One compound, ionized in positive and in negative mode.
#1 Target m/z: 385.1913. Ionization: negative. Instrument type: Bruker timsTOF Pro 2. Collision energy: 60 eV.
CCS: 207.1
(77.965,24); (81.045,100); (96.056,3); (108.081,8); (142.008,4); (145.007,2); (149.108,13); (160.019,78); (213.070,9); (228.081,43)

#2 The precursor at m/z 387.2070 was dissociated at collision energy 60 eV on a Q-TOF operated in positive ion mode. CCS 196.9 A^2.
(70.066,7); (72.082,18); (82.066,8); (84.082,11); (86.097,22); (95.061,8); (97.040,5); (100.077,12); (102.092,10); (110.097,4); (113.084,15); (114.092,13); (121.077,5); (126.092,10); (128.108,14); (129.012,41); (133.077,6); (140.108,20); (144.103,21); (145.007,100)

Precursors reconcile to 386.1986 from 385.1913 as [M-H]-; 386.1997 from 387.2070 as [M+H]+.
{"formula": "C17H30N4O4S", "fragments": "from the [M-H]- precursor, 228.081 C9H14N3O2S-; 160.019 C4H6N3O2S-; 149.108 C9H13N2-; 81.045 C4H5N2-; 77.965 NO2S-", "smiles": "Cc1cc(S(=O)(=O)NCC2(CO)COCC(C)N2C)n(C2CCCC2)n1"}
